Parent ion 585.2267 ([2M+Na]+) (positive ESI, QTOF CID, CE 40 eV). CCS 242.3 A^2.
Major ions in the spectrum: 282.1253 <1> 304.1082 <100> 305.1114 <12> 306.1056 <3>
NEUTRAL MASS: 281.1183
FORMULA: C15H20ClNO2
